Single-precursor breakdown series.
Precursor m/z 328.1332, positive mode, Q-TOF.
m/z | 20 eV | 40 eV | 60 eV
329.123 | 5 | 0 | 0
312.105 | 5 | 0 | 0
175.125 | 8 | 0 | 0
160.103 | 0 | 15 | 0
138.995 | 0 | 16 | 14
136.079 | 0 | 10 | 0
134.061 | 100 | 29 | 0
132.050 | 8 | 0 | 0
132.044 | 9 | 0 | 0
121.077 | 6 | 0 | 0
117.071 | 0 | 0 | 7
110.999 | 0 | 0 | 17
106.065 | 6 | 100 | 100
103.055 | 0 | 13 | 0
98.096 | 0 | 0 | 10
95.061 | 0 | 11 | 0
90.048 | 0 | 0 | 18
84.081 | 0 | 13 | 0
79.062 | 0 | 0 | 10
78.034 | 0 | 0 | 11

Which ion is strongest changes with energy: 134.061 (C8H8NO+) at the low end, 106.065 (C7H8N+) at the high end.
{"adduct": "[M+H]+", "fragments": "138.995 C5H3N2OS+; 136.079 C5H14NOS+; 134.061 C8H8NO+; 106.065 C7H8N+; 103.055 C8H7+; 98.096 C6H12N+; 84.081 C5H10N+; 78.034 C5H4N+", "formula": "C14H21N3O4S", "smiles": "c1cc(CNS(=O)(=O)N2CC(C)OC(C)C2)ccc1C(N)=O"}
